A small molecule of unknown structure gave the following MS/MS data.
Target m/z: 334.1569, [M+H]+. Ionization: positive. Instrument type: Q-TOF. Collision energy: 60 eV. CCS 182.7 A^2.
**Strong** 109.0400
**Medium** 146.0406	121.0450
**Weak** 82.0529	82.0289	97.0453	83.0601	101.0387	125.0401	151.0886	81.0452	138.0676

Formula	C17H20FN3O3
Rdbe	9
Smiles	Cc1nn(C(C)C)cc1C(=O)NCC(C(=O)O)c1ccc(F)cc1
